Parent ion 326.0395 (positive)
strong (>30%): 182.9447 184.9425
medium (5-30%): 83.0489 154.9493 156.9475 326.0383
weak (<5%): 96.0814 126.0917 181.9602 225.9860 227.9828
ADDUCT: [M+H]+
FORMULA: C14H16BrNO3
FRAGMENTS: 182.9447 C7H4BrO+; 154.9493 C6H4Br+; 83.0489 C5H7O+
GROUPS: amide; benzene ring; morpholine; aryl bromide
SMILES: c1cccc(Br)c1C(=O)N1CCOCC12CCOC2
INSTRUMENT: Bruker timsTOF Pro 2
COLLISION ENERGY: 40 eV
CCS: 156.6
